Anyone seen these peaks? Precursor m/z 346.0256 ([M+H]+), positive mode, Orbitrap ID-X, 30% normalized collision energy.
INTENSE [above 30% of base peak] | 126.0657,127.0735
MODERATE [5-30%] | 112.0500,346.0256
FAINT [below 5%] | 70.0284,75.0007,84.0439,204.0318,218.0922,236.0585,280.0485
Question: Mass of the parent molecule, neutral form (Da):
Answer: 345.0186
Question: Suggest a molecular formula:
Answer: C12H12ClN3O5S
Question: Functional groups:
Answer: carboxylic acid, methoxy, sulfonamide, benzene ring, pyrazole, aryl chloride
Question: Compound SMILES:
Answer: COc1cc(NS(=O)(=O)c2ccc(C(=O)O)c(Cl)c2)nn1C
